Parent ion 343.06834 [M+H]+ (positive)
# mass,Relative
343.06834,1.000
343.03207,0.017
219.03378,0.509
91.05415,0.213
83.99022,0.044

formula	C16H14N4OS2
diagnostic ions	91.05415 = benzyl/tropylium
smiles	Cc1occc1-c1nn2c(CSCc3ccccc3)nnc2s1
instrument	Orbitrap ID-X
collision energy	NCE 20
